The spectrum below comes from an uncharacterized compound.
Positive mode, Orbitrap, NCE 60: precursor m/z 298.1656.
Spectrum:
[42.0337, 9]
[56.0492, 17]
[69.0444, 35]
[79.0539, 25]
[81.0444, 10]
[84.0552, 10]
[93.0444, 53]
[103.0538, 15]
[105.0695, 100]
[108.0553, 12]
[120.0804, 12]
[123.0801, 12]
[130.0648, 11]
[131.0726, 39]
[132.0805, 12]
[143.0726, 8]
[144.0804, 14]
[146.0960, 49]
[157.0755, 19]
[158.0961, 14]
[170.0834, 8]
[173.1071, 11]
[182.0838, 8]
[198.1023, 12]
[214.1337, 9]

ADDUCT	[M+H]+
NEUTRAL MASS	297.1590
PRECURSOR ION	C16H20N5O+
FRAGMENTS	105.0695 C8H9+, 93.0444 C5H5N2+, 69.0444 C3H5N2+
FORMULA	C16H19N5O
RDBE	10
GROUPS	aniline nitrogen; benzene ring; pyrazole
SMILES	Cc1ccc(C)c(-n2ncc(NCc3noc(C)n3)c2C)c1
